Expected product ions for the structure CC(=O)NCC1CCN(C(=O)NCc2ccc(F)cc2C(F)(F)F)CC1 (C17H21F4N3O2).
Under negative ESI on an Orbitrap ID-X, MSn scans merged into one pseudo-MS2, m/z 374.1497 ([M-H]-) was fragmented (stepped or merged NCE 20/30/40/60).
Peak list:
41.998	9.5 "CNO-"
58.030	14.8 "C2H4NO-"
153.103	11.4 "C8H13N2O-"
155.119	100.0 "C8H15N2O-"
163.017	5.5 "C7H3F4-"
198.017	2.8 "C9H3F3NO-"
218.023	5.1 "C9H4F4NO-"
374.149	3.1 "C17H20F4N3O2-"
